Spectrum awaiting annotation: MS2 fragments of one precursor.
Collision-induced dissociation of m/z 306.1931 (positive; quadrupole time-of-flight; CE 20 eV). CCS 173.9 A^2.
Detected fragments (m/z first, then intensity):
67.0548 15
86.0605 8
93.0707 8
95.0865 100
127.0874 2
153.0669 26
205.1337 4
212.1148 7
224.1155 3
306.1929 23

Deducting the [M+H]+ adduct from the precursor gives 306.1931 - 1.0073 = 305.1858 Da.
The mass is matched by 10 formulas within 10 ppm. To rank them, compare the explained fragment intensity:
C15H23N5O2 +2.1 ppm, 100%
C10H24ClN9 +4.9 ppm, 99%
C12H24FN5O3 -1.6 ppm, 97%
C13H28N3O3P -3.3 ppm, 97%
The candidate C15H23N5O2 wins on explained fragment intensity; error +2.1 ppm, RDBE 7.
Top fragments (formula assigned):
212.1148 C8H14N5O2+, loss of C7H10
95.0865 C7H11+, loss of C8H13N5O2
93.0707 C7H9+, loss of C8H15N5O2
86.0605 C4H8NO+, loss of C11H16N4O
67.0548 C5H7+, loss of C10H17N5O2
Which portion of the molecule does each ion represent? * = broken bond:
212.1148 *N(C)C(=O)c1cn(CC(=O)N(C)C)nn1
95.0865 *C(C1CC1)C1CC1
93.0707 *C(C1CC1)C1CC1
86.0605 *CC(=O)N(C)C
Top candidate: N-(dicyclopropylmethyl)-1-[(dimethylcarbamoyl)methyl]-N-methyl-1H-1,2,3-triazole-4-carboxamide, C15H23N5O2, SMILES CN(C)C(=O)Cn1cc(C(=O)N(C)C(C2CC2)C2CC2)nn1
